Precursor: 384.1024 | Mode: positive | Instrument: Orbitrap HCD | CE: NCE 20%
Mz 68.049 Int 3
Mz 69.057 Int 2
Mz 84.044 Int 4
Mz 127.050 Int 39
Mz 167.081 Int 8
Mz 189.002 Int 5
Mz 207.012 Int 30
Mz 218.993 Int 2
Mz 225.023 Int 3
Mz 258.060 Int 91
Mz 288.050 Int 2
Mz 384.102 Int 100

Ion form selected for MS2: [M+H]+. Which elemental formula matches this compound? C16H18FN3O5S. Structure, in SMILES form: COc1cncc(OC2CCN(S(=O)(=O)c3cc(F)ccc3OC)C2)n1.
